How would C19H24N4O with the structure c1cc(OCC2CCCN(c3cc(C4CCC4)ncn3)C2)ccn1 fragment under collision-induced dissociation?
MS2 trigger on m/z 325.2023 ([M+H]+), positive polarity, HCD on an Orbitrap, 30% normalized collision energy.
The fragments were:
(176.1181,6) "C10H14N3+"
(202.1337,26) "C12H16N3+"
(216.1495,6) "C13H18N3+"
(230.1650,100) "C14H20N3+"
(325.2020,9) "C19H25N4O+"
